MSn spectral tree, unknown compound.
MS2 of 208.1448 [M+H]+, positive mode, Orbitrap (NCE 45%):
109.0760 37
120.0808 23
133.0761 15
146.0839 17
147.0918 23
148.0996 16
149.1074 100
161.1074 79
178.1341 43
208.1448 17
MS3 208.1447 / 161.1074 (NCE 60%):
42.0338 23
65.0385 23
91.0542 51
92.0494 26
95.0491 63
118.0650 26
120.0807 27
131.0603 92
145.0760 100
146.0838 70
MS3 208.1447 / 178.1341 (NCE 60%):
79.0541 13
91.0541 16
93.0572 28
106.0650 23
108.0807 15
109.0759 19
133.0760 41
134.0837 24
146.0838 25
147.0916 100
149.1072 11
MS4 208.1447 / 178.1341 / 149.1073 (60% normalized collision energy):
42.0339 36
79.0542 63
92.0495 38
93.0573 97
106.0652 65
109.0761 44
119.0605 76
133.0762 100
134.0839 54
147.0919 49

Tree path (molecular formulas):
C11H18N3O+, minus CH5NO gives C10H13N2+
C11H18N3O+, minus CH2O gives C10H16N3+, minus CH3N gives C9H13N2+
Formula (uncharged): C11H17N3O. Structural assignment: Cn1cnc2c1CCNC21CCOCC1.
